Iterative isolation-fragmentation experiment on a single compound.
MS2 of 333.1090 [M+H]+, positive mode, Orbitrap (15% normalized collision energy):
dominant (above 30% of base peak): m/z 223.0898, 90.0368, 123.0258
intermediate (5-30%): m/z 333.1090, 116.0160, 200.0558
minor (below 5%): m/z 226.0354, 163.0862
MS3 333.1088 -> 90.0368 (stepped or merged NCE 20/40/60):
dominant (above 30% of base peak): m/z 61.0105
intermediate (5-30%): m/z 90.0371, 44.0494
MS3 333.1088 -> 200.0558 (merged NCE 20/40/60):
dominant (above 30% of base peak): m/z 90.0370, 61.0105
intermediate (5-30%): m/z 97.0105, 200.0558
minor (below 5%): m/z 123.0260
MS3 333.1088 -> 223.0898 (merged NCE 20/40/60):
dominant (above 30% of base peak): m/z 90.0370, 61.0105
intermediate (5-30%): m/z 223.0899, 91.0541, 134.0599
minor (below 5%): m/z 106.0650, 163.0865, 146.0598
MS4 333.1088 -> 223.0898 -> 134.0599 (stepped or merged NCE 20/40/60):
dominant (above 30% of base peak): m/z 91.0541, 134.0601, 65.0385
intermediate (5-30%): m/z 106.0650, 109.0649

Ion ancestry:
C17H21N2OS2+ -(C14H13NOS)-> C3H8NS+
C17H21N2OS2+ -(C8H7NO)-> C9H14NS2+
C17H21N2OS2+ -(C6H6S)-> C11H15N2OS+ -(C3H7NS)-> C8H8NO+
FORMULA: C17H20N2OS2
SMILES: Cc1ccccc1NC(=O)N1CCSC(c2cccs2)CC1
